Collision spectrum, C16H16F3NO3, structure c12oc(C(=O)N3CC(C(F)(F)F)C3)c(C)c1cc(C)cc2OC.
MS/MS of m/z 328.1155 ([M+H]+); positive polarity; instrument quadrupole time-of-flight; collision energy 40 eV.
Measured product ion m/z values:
DOMINANT, over 30%: 203.0710 [C12H11O3+]. INTERMEDIATE, 5 to 30%: 147.0812,188.0479,117.0702 [C9H9+]. MINOR, up to 5%: 175.0761,132.0574 [C9H8O+],115.0547 [C9H7+],91.0547,152.0323 [C5H5F3NO+],74.0039,160.0524 [C10H8O2+].
